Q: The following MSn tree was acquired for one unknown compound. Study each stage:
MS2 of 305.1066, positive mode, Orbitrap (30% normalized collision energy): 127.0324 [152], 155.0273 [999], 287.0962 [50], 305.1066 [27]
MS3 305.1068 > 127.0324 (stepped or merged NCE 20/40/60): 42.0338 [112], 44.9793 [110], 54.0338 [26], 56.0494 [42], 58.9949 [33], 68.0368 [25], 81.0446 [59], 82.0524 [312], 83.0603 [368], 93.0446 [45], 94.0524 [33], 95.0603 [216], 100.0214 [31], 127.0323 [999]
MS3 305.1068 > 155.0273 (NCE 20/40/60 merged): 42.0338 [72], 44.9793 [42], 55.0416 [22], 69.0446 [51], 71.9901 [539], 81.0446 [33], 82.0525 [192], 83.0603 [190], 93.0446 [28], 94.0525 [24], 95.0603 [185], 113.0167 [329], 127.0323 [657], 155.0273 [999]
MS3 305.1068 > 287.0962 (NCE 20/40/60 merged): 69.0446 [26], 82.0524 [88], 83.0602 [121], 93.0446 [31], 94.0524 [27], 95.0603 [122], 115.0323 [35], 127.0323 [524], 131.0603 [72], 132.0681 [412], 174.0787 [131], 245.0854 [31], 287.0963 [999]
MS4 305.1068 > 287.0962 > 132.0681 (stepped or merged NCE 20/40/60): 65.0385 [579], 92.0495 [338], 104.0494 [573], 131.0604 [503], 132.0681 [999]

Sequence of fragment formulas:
C14H17N4O2S+ -(C9H10N2O2)-> C5H7N2S+
C14H17N4O2S+ -(C8H10N2O)-> C6H7N2OS+
C14H17N4O2S+ -(H2O)-> C14H15N4OS+ -(C6H7N2OS)-> C8H8N2+
Determine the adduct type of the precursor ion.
[M+H]+
Formula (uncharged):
C14H16N4O2S
Structure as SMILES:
CC(=O)Nc1ccc(NC(=O)CSc2nccn2C)cc1
